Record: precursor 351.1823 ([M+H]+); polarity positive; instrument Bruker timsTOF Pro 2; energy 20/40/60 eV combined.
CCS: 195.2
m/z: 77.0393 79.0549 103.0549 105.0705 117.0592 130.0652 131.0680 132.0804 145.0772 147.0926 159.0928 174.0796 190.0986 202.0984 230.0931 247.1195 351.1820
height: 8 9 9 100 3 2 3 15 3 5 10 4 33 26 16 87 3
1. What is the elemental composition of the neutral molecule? C20H22N4O2
2. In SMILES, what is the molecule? Cc1ccc(C)c(-n2cnc(=O)n2CC(=O)NC(C)c2ccccc2)c1
